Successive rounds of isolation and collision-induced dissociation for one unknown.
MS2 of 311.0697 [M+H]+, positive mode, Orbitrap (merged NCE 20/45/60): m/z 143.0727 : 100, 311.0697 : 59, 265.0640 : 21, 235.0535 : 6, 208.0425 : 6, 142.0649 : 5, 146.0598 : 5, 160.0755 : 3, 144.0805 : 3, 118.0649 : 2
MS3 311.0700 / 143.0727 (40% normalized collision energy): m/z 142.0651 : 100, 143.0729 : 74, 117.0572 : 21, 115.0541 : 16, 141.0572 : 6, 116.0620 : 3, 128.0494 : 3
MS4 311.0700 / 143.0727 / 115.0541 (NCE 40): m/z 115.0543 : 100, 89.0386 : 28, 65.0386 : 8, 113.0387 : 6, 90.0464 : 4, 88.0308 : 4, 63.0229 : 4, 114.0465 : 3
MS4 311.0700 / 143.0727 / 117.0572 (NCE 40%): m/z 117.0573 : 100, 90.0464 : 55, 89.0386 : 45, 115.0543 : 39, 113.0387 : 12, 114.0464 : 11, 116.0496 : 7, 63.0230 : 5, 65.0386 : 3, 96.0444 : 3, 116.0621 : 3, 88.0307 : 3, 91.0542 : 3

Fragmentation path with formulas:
C13H15N2O5S+, minus C3H6NO5S gives C10H9N+, minus CH2N gives C9H7+
C13H15N2O5S+, minus C3H6NO5S gives C10H9N+, minus C2H2 gives C8H7N+
State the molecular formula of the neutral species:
C13H14N2O5S
Compound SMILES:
O=S(=O)(NCC(O)C(=O)O)c1ccc(C)c2ncccc12
